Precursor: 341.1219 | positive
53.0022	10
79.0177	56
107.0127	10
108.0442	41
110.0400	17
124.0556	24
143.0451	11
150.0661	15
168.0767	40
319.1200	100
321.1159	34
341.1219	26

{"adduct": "[M+H]+", "formula": "C15H15F3N4O2", "fragments": "321.1159 C15H15F2N4O2+; 150.0661 C7H8N3O+; 108.0442 C6H6NO+; 79.0177 C5H3O+; 53.0022 C3HO+", "neutral_losses": "FH (hydrogen fluoride) to 321.1159", "rdbe": "9", "groups": "amide, pyridine, pyrazole, trifluoromethyl", "smiles": "O=C(CCc1ccc(=O)[nH]c1)N1CCn2nc(C(F)(F)F)cc2C1", "instrument": "Orbitrap ID-X, MSn scans merged into one pseudo-MS2", "collision_energy": "NCE 20/30/40/60 merged"}
